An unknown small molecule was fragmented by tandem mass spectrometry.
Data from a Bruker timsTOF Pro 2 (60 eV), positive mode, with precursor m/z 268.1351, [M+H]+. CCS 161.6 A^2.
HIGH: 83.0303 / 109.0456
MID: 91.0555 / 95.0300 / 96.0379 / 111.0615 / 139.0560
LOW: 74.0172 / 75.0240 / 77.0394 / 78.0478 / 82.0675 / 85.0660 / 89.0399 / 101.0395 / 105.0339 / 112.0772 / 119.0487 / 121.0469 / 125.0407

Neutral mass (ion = [M+H]+): 268.1351 - 1.0073 = 267.1278 Da.
16 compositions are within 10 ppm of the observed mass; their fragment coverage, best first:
C14H18FNO3 +2.8 ppm, 99%
C7H15F2N7O2 +8.6 ppm, 99%
C11H19F2NO4 -1.5 ppm, 98%
C12H15F2N5 -6.5 ppm, 94%
C7H18FN7OS +0.2 ppm, 49%
Coverage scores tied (C14H18FNO3, C7H15F2N7O2); formula set to C14H18FNO3 (+2.8 ppm, RDBE 6).
Fragments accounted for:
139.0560 C8H8FO+, loss of C6H11NO2
111.0615 C7H8F+, loss of C7H11NO3
109.0456 C7H6F+, loss of C7H13NO3; fluorobenzyl
96.0379 C6H5F+, loss of C8H14NO3
95.0300 C6H4F+, loss of C8H15NO3
83.0303 C5H4F+, loss of C9H15NO3
Final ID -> Cc1ccc(F)c(OCC(=O)NCC2CCCO2)c1 | C14H18FNO3
